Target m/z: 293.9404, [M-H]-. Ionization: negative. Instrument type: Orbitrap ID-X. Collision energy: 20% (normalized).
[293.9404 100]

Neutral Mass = 294.9488
Formula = C7H6ClN3O4S2
